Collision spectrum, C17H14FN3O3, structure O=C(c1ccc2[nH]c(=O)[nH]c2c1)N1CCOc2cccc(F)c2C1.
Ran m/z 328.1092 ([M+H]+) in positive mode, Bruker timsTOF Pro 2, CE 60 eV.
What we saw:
strong (>30%): 105.045 133.040 [C7H5N2O+] 161.035 [C8H5N2O2+]
medium (5-30%): 78.035
weak (<5%): 123.060 [C8H8F+] 160.051 [C8H6N3O+]
CCS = 173.9
